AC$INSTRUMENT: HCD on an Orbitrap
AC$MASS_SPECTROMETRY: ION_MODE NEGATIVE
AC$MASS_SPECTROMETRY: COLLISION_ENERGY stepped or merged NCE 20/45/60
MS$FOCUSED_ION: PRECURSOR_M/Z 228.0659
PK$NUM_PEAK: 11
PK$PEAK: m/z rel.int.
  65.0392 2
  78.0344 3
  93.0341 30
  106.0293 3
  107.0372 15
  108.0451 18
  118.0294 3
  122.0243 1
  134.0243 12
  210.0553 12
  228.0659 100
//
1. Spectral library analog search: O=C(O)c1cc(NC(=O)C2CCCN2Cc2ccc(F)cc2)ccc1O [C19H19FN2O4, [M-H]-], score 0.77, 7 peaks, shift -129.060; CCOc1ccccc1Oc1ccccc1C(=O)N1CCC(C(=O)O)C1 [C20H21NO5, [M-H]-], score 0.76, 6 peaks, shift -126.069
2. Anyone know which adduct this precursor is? [M-H]-
3. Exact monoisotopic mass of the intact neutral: 229.0739
4. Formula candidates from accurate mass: C7H12N5O2P (+1.4 ppm), C11H13F2NS (-2.2 ppm), C8H11F4NO2 (+2.6 ppm), C13H11NO3 (-3.1 ppm), C5H13ClFN5O2 (-4.4 ppm); 7 CHNOPSFCl formulas within 5 ppm
5. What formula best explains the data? C13H11NO3
6. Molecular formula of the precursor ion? C13H10NO3-
7. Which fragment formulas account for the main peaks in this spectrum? 210.0553 C13H8NO2-, 134.0243 C7H4NO2-, 118.0294 C7H4NO-, 108.0451 C6H6NO-, 107.0372 C6H5NO-, 93.0341 C6H5O-, 78.0344 C5H4N-
8. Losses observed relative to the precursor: H2O (water) to 210.0553
9. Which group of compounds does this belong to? Benzenoids > Benzene and substituted derivatives > Anilides
10. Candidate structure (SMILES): O=C(Nc1ccc(O)cc1)c1ccccc1O
11. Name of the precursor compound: osalmid
